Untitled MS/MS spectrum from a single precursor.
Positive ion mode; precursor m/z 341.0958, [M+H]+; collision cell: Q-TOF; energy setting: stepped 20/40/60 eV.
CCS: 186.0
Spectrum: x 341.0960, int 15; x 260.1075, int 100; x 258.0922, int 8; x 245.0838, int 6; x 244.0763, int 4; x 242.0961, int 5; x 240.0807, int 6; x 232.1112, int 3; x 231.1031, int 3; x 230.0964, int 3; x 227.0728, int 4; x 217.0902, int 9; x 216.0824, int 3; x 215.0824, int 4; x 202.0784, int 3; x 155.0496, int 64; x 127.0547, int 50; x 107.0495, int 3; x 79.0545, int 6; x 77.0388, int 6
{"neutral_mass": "340.0882", "precursor_ion": "C18H17N2O3S+", "fragments": "260.1075 C18H14NO+, 258.0922 C18H12NO+, 245.0838 C17H11NO+, 242.0961 C18H12N+, 240.0807 C18H10N+, 155.0496 C11H7O+, 127.0547 C10H7+, 77.0388 C6H5+", "diagnostic_ions": "77.0388 = phenyl", "formula": "C18H16N2O3S", "rdbe": "12", "groups": "amide; sulfonamide; benzene ring", "smiles": "Cc1ccc(NC(=O)c2ccc3ccccc3c2)cc1S(N)(=O)=O"}
